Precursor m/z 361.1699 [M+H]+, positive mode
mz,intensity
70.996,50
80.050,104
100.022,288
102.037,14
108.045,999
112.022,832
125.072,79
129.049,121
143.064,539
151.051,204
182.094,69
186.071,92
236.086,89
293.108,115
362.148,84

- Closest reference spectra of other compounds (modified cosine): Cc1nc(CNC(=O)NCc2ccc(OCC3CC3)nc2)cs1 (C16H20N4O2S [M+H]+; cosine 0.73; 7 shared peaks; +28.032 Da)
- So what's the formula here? C18H24N4O2S
- Formula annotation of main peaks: 151.051 C7H7N2O2+, 143.064 C6H11N2S+, 112.022 C5H6NS+, 108.045 C6H6NO+, 100.022 C4H6NS+
- What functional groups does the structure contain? urea; pyridine; thiazole
- Please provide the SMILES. Cc1ncc(CN(C)C(=O)NCc2cccnc2OC2CCCC2)s1
- Which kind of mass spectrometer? Bruker timsTOF Pro 2
- CE: stepped 20/40/60 eV
- CCS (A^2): 268.2
